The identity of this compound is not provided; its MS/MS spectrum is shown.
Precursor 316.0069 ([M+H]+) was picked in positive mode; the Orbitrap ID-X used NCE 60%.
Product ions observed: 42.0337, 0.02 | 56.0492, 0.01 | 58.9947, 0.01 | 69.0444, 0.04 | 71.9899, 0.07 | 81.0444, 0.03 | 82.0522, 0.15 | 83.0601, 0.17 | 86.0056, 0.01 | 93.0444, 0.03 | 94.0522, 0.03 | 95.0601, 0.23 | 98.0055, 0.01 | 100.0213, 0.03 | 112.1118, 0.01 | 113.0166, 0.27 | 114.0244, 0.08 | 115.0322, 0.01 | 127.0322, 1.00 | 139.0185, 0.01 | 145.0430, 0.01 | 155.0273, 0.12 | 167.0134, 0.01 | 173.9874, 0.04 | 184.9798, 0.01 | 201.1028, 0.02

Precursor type [M+H]+; M(neutral) = 316.0069 - 1.0073 = 314.9996 Da.
Within 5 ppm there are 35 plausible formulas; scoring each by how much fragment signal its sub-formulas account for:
C11H11ClN3O2PS -0.6 ppm, 99%
C10H7ClFN5O2S +1.0 ppm, 99%
C12H11Cl2N3OS -1.2 ppm, 99%
C8H6FN7O2S2 -3.9 ppm, 99%
C13H6ClN5OS +4.7 ppm, 99%
Product-ion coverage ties C12H11Cl2N3OS with C8H6FN7O2S2; formula assigned as C12H11Cl2N3OS (-1.2 ppm, RDBE 8).
Interpretation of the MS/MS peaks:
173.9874 C7H6Cl2N+, loss of C5H6N2OS
155.0273 C6H7N2OS+, loss of C6H5Cl2N
127.0322 C5H7N2S+, loss of C7H5Cl2NO
114.0244 C4H6N2S+, loss of C8H6Cl2NO
113.0166 C4H5N2S+, loss of C8H7Cl2NO
83.0601 C4H7N2+, loss of C8H5Cl2NOS
82.0522 C4H6N2+, loss of C8H6Cl2NOS
71.9899 C2H2NS+, loss of C10H10Cl2N2O
69.0444 C3H5N2+, loss of C9H7Cl2NOS
Fragment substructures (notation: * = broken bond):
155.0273 *C(=O)CSc1nccn1C
127.0322 *CSc1nccn1C
114.0244 *Sc1nccn1C
113.0166 *Sc1nccn1C
Identity: N-(2,5-dichlorophenyl)-2-[(1-methyl-1H-imidazol-2-yl)sulfanyl]acetamide, C12H11Cl2N3OS, structure Clc1ccc(Cl)cc1NC(=O)CSc1nccn1C.
